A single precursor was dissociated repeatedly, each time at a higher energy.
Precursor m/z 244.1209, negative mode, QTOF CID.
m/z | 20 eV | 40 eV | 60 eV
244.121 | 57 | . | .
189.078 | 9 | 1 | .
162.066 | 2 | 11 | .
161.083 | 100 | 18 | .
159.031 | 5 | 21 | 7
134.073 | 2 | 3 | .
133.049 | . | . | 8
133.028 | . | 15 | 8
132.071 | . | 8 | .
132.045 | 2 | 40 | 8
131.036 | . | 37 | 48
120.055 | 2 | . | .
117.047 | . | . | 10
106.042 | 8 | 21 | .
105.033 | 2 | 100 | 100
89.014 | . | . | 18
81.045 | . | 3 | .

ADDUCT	[M-H]-
FORMULA	C12H15N5O
SMILES	CCn1cc(-c2n[nH]cc2C(=O)NC2CC2)cn1
